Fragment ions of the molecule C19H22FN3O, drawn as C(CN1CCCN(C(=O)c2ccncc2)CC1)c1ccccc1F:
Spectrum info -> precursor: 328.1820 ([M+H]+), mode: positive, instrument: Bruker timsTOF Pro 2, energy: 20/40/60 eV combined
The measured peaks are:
strong (>30%): 106.0293 [C6H4NO+] 328.1840 [C19H23FN3O+]
medium (5-30%): 78.0345 103.0547 [C8H7+] 123.0611 [C8H8F+] 163.0874 [C9H11N2O+] 285.1411 [C17H18FN2O+]
weak (<5%): 178.1034 [C11H13FN+]
